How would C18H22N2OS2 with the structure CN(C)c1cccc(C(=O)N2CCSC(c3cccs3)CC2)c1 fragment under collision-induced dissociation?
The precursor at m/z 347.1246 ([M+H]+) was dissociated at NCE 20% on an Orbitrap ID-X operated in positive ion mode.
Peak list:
347.1248 [0.12] [C18H23N2OS2+]; 237.1060 [0.50] [C12H17N2OS+]; 177.1025 [0.04] [C10H13N2O+]; 148.0757 [1.00] [C9H10NO+]; 134.0964 [0.04] [C9H12N+]; 123.0262 [0.71] [C7H7S+]
